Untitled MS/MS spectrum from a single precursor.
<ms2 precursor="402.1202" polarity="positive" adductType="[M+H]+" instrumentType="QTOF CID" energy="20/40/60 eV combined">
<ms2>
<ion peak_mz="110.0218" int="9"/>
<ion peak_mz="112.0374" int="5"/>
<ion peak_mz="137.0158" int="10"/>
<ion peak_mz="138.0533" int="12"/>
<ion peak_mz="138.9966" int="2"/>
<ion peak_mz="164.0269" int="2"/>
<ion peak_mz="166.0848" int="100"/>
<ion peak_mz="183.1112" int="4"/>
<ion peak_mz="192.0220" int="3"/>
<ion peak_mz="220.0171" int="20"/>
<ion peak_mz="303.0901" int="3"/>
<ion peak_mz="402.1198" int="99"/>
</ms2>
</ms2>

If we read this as [M+H]+, the neutral should be 402.1202 - 1.0073 = 401.1129 Da.
160 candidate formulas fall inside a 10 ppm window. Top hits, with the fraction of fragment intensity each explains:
C15H20ClF4N3O3 0.0 ppm, 100%
C14H20F4N3O4P +0.4 ppm, 100%
C15H21Cl2N7O2 -1.1 ppm, 100%
C13H16F5N5O4 +1.7 ppm, 100%
C18H19ClF3N3O2 +2.8 ppm, 100%
C18H19ClF3N3O2 or C15H21Cl2N7O2? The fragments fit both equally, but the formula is C18H19ClF3N3O2 (+2.8 ppm, RDBE 9).
Top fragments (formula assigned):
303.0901 C16H16ClN2O2+, loss of C2H4F3N
220.0171 C11H7ClNO2+, loss of C7H13F3N2
183.1112 C7H14F3N2+, loss of C11H6ClNO2
166.0848 C7H11F3N+, loss of C11H9ClN2O2
138.0533 C5H7F3N+, loss of C13H13ClN2O2
112.0374 C3H5F3N+, loss of C15H15ClN2O2
110.0218 C3H3F3N+, loss of C15H17ClN2O2
Pieces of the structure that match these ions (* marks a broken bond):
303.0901 *CCCC(C*)NC(=O)Cc1coc(-c2ccc(Cl)cc2)n1
220.0171 *C(=O)Cc1coc(-c2ccc(Cl)cc2)n1
183.1112 *NC1CCCN(CC(F)(F)F)C1
166.0848 *C1CCCN(CC(F)(F)F)C1
Record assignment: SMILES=O=C(Cc1coc(-c2ccc(Cl)cc2)n1)NC1CCCN(CC(F)(F)F)C1; formula=C18H19ClF3N3O2
